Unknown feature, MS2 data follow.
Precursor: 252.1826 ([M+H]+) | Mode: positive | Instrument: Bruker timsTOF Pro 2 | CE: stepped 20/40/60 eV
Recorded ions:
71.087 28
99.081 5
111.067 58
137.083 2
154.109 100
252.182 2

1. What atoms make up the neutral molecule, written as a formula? C12H21N5O
2. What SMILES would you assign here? CCC(CC)C(=O)NC(C)c1nnnn1C1CC1
